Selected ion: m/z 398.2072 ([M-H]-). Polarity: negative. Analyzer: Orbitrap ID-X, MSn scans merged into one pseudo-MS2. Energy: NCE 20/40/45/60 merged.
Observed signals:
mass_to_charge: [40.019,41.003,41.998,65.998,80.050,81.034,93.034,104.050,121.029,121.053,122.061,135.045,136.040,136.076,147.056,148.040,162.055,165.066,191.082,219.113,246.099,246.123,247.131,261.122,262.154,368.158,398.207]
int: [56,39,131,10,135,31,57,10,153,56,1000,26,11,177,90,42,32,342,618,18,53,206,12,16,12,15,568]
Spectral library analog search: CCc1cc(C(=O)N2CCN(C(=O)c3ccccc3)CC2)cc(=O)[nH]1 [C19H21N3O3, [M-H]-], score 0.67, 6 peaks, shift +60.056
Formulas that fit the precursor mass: C17H29F4N3O3 (-0.1 ppm), C23H30FN3S (+0.1 ppm), C21H32F2NO2P (+1.5 ppm), C12H27F2N9O4 (-2.3 ppm), C22H29N3O4 (-3.3 ppm); 31 CHNOPSFCl formulas within 5 ppm
Give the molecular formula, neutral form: C22H29N3O4
Which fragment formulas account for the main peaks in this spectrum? 246.123 C13H16N3O2-; 191.082 C10H11N2O2-; 165.066 C8H9N2O2-; 136.076 C8H10NO-; 122.061 C7H8NO-
What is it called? EiM08-38956
Compound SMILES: COc1ccc(CN2CCC(NC(=O)c3c(C)cc(C)[nH]c3=O)CC2)cc1OC
